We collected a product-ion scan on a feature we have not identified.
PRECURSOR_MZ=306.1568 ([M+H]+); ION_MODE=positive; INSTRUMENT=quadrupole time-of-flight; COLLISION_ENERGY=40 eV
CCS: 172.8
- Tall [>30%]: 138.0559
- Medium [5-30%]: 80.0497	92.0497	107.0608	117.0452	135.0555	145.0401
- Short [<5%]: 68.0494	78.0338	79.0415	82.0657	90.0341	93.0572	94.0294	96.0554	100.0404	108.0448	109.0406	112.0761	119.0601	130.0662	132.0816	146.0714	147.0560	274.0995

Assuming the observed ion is [M+H]+, M is 306.1568 - 1.0073 = 305.1495 Da.
Even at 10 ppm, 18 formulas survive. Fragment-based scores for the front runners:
C11H20FN5O4 -1.3 ppm, 79%
C14H19N5O3 +2.4 ppm, 99%
C12H24N3O4P -3.0 ppm, 78%
C11H23N5O3S -8.6 ppm, 79%
C9H17F2N9O -9.5 ppm, 86%
Flag: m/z 100.0404 has no C9H17F2N9O-derived formula; C14H19N5O3 gives C4H6NO2+.
C14H19N5O3 was retained as the molecular formula: +2.4 ppm, RDBE 8, best fragment agreement.
Interpretation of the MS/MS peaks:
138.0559 C7H8NO2+, loss of C7H12N4O
117.0452 C7H5N2+, loss of C7H15N3O3
107.0608 C6H7N2+, loss of C8H13N3O3
92.0497 C6H6N+, loss of C8H14N4O3
80.0497 C5H6N+, loss of C9H14N4O3
Formula C14H19N5O3 - structure COC1CN(C(=O)c2cc(C(C)C)on2)CC1c1c[nH]nn1.
